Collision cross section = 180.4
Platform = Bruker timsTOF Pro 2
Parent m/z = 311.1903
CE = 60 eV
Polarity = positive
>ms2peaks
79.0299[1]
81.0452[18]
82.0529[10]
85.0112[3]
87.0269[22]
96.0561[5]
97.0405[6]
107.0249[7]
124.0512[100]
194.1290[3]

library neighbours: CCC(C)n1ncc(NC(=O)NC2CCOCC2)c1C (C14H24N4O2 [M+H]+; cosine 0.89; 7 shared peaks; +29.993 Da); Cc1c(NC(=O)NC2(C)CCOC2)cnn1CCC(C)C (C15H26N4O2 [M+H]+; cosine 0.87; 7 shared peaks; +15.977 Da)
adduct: [M+H]+
candidate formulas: C15H26N4OS (+0.9 ppm), C10H21F3N8 (-3.6 ppm), C17H27ClN2O (+5.9 ppm), C11H26N4O6 (-7.1 ppm); 20 CHNOPSFCl formulas within 10 ppm
formula: C15H26N4OS
fragments: 124.0512 C5H6N3O+; 107.0249 C5H3N2O+; 87.0269 C4H7S+; 82.0529 C4H6N2+; 81.0452 C4H5N2+
smiles: Cc1c(NC(=O)N(C)C2CCSC2)cnn1CCC(C)C
